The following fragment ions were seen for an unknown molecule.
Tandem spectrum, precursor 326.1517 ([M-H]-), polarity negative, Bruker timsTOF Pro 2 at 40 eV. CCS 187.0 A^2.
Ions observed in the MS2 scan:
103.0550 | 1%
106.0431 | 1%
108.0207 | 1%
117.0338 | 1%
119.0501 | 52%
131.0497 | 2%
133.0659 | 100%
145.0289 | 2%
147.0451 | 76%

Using [M-H]-, the arithmetic 326.1517 + 1.0073 gives 327.1590 Da for M.
36 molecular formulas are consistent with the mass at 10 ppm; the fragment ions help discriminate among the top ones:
C11H21N9OS 0.0 ppm, 100%
C15H22FN3O4 -1.4 ppm, 100%
C18H21N3O3 +2.1 ppm, 100%
C16H26NO4P -3.0 ppm, 100%
Candidate C18H21N3O3 preferred (+2.1 ppm, RDBE 10); candidates such as C11H21N9OS achieve the same coverage only with more heteroatom kinds.
Formulas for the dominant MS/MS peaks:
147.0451 C9H7O2-, loss of C9H13N3O
133.0659 C9H9O-, loss of C9H11N3O2
119.0501 C8H7O-, loss of C10H13N3O2
All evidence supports C18H21N3O3 with the connectivity O=C(Nc1cnn(CC2CCCO2)c1)C1COc2ccccc2C1.
